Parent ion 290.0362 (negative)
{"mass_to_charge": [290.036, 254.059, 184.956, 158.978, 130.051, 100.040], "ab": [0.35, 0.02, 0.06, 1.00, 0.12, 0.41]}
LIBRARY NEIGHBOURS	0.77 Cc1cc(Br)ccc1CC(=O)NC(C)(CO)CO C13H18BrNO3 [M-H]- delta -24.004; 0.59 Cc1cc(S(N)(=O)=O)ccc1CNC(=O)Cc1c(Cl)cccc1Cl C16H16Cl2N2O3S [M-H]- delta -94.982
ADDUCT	[M-H]-
NEUTRAL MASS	291.0429
CANDIDATE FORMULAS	C12H15Cl2NO3 (+2.0 ppm), C9H14N3O4PS (-2.7 ppm), C9H11FN3O5P (+5.0 ppm), C14H5F4N3 (+5.2 ppm); 50 CHNOPSFCl formulas within 10 ppm
FORMULA	C12H15Cl2NO3
FRAGMENTS	184.956 C8H3Cl2O-; 158.978 C7H5Cl2-; 130.051 C5H8NO3-; 100.040 C4H6NO2-
SMILES	CC(CO)(CO)NC(=O)Cc1cccc(Cl)c1Cl
INSTRUMENT	Bruker timsTOF Pro 2
COLLISION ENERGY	stepped 20/40/60 eV
CCS	163.9
